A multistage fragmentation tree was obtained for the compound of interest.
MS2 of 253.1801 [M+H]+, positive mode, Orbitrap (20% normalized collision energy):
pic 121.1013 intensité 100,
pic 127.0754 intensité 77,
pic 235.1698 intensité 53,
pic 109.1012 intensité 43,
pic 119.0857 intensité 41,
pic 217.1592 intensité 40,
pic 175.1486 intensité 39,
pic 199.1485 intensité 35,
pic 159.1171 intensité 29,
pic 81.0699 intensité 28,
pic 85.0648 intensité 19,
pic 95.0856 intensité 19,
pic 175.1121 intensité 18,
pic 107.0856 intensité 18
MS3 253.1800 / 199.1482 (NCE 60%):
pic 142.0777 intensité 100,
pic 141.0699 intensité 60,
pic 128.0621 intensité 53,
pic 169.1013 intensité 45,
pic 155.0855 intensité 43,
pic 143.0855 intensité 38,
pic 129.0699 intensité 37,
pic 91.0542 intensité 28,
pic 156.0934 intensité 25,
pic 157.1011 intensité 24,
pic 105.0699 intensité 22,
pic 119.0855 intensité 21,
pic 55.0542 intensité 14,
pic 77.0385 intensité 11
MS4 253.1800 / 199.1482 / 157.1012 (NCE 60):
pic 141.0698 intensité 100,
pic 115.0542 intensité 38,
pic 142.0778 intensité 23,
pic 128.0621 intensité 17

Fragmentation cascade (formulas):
C15H25O3+, minus H6O3 gives C15H19+, minus C3H6 gives C12H13+
Molecular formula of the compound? C15H24O3. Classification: Lipids and lipid-like molecules > Fatty Acyls > Fatty acids and conjugates. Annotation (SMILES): C=C(C=CC(CCC(=O)O)C(C)C)CCC(C)=O.
